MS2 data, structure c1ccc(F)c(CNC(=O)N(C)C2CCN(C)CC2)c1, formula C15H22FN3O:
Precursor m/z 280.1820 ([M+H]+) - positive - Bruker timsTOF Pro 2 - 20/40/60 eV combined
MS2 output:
129.1398 100 C7H17N2+
98.0972 90 C6H12N+
280.1820 15 C15H23FN3O+
109.0457 4 C7H6F+
70.0660 3 C4H8N+
96.0814 3 C6H10N+
155.1189 3 C8H15N2O+
